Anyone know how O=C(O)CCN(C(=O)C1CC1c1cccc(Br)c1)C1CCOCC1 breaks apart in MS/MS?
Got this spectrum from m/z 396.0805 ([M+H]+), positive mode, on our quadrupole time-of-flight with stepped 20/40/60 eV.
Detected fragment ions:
102.0554:3[C4H8NO2+] 114.0918:8[C6H12NO+] 115.0546:12[C9H7+] 116.0625:21[C9H8+] 144.0577:100[C10H8O+] 174.1131:51[C8H16NO3+] 222.9759:15[C10H8BrO+] 294.0132:5[C13H13BrNO2+] 312.0230:7[C13H15BrNO3+] 336.0609:2[C16H19BrNO2+] 378.0712:8[C18H21BrNO3+] 396.0809:13[C18H23BrNO4+]
CCS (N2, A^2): 186.1
